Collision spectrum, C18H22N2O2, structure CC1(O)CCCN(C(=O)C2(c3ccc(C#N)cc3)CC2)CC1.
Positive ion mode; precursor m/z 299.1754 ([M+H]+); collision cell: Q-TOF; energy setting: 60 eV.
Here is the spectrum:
strong (>30%): 115.0552 [C9H7+] 116.0506 [C8H6N+] 140.0506 [C10H6N+]
medium (5-30%): 89.0393 142.0656 [C10H8N+]
weak (<5%): 91.0545 [C7H7+]
CCS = 173.8
